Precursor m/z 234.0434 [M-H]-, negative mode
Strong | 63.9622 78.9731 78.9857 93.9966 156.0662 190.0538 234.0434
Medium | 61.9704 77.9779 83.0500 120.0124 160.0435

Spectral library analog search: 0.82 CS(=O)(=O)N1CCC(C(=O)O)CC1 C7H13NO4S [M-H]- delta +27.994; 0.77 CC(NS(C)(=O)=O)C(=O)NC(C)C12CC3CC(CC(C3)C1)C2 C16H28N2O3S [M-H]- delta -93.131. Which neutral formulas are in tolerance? C10H10N3O2P (-1.6 ppm), C9H14FNOS2 (+2.5 ppm), C8H13NO5S (-3.3 ppm); 7 CHNOPSFCl formulas within 5 ppm. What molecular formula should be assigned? C8H13NO5S. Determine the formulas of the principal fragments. 156.0662 C7H10NO3-; 93.9966 CH4NO2S-; 78.9857 CH3O2S-; 78.9731 HNO2S-; 63.9622 O2S-. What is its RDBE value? 3. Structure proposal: CS(=O)(=O)N1CC2COCC2(C(=O)O)C1. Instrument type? Orbitrap ID-X, MSn scans merged into one pseudo-MS2. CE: merged NCE 20/30/40/60.
